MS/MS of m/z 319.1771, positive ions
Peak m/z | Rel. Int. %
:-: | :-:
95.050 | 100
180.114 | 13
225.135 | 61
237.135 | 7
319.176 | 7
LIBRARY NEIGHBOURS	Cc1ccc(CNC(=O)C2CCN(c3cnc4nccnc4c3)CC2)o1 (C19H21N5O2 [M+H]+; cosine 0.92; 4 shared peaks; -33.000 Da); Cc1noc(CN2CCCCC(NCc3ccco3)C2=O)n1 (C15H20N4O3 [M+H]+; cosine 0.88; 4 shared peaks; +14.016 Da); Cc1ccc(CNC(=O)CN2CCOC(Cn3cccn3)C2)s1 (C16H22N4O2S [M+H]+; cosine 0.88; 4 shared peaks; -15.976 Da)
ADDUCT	[M+H]+
NEUTRAL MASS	318.1692
FORMULA	C16H22N4O3
SMILES	Cc1noc(CN2CCCCC(NCc3ccoc3C)C2=O)n1
INSTRUMENT	Bruker timsTOF Pro 2
COLLISION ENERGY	20 eV
CCS	177.1
